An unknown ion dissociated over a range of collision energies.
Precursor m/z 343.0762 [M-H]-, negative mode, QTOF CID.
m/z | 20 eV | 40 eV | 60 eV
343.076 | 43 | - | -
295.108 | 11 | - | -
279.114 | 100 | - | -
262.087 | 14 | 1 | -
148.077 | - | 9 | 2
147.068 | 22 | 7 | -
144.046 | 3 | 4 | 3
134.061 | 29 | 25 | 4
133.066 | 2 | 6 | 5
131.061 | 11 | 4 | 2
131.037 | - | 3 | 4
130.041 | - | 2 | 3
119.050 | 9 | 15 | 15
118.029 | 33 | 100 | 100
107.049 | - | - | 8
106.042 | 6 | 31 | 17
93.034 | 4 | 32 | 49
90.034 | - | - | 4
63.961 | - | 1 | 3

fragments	134.061 C8H8NO-; 119.050 C8H7O-; 118.029 C7H4NO-; 106.042 C7H6O-; 93.034 C6H5O-
formula	C17H16N2O4S
smiles	O=S(=O)(Cc1noc2ccccc12)NC1COc2ccccc2C1
